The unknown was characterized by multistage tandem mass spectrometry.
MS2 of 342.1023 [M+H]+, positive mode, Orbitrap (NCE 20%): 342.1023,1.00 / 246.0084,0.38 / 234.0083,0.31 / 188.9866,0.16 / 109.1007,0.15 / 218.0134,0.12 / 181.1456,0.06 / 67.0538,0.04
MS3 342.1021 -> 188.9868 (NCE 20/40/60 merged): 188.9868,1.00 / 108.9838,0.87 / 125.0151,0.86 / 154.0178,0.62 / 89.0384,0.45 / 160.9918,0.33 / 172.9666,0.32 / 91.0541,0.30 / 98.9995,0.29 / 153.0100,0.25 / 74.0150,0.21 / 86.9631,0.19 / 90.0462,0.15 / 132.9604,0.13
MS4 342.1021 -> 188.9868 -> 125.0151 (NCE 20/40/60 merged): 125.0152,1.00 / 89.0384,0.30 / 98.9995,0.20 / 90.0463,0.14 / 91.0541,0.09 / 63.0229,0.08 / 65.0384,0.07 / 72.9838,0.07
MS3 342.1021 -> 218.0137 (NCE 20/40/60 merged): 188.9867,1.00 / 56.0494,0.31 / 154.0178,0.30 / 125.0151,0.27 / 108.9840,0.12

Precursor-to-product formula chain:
C17H22Cl2NO2+ -(C9H15NO)-> C8H7Cl2O+ -(CHClO)-> C7H6Cl+
C17H22Cl2NO2+ -(C8H12O)-> C9H10Cl2NO+
Q: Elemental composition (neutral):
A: C17H21Cl2NO2
Q: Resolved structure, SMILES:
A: CC(Oc1ccc(Cl)cc1Cl)C(=O)NCCC1=CCCCC1
